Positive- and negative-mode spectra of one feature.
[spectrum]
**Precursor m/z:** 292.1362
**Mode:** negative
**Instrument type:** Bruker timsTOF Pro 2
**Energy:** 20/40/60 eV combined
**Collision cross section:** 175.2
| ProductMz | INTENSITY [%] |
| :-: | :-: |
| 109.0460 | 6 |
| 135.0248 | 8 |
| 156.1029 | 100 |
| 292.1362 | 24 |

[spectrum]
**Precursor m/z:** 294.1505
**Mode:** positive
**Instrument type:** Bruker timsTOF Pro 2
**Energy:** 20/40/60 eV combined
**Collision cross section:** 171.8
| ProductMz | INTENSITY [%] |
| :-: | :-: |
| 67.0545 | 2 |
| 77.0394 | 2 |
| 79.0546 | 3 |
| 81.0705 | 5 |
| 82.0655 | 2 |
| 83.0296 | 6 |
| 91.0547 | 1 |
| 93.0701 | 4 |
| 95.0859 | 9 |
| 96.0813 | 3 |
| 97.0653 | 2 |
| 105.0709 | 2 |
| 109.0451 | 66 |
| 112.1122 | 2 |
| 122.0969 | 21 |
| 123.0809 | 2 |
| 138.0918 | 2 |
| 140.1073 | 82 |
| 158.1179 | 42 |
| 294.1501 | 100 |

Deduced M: 293.1435 from 292.1362 as [M-H]-; 293.1432 from 294.1505 as [M+H]+.
Q: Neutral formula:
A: C16H20FNO3
Q: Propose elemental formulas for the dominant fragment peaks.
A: from the [M+H]+ precursor, 158.1179 C8H16NO2+, 140.1073 C8H14NO+, 122.0969 C8H12N+, 109.0451 C7H6F+, 95.0859 C7H11+
Q: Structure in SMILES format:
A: O=C(O)CCC1CCN(C(=O)Cc2cccc(F)c2)CC1
